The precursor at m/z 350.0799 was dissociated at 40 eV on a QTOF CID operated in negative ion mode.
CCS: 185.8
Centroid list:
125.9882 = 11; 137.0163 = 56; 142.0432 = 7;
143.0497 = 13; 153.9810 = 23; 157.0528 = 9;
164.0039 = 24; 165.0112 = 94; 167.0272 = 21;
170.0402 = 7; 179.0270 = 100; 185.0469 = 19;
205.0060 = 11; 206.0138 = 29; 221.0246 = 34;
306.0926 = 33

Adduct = [M-H]-
Neutral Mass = 351.0874
Precursor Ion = C17H17ClNO5-
Fragments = 306.0926 C16H17ClNO3-, 165.0112 C9H6ClO-, 137.0163 C8H6Cl-
Neutral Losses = CO2 (carbon dioxide) to 306.0926
Formula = C17H18ClNO5
Rdbe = 9
Groups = carboxylic acid, amide, benzene ring, furan, aryl chloride
Smiles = Cc1c(C(=O)N(CC(=O)O)C2CCOCC2)oc2c(Cl)cccc12
